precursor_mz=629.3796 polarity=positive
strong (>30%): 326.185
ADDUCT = [2M+Na]+
NEUTRAL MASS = 303.1947
FORMULA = C17H25N3O2
RDBE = 7
INSTRUMENT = Bruker timsTOF Pro 2
COLLISION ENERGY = 40 eV
CCS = 252.7
